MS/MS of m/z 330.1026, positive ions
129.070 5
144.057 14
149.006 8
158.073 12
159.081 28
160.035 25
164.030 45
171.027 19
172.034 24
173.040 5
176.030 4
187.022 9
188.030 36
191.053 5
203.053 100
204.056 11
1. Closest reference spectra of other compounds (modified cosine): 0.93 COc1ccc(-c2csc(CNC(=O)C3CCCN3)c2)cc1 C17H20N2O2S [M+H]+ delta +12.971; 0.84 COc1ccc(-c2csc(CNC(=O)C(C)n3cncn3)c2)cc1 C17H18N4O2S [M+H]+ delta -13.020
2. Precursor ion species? [M+H]+
3. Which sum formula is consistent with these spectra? C15H15N5O2S
4. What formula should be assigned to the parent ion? C15H16N5O2S+
5. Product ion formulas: 203.053 C12H11OS+, 191.053 C11H11OS+, 187.022 C11H7OS+, 172.034 C11H8S+, 171.027 C11H7S+, 160.035 C10H8S+
6. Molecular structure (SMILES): COc1ccc(-c2csc(CNC(=O)Cn3cnnn3)c2)cc1
7. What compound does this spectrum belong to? N-{[4-(4-methoxyphenyl)thiophen-2-yl]methyl}-2-(1H-1,2,3,4-tetrazol-1-yl)acetamide
8. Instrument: Bruker timsTOF Pro 2
9. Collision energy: 40 eV
10. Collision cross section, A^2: 174.6
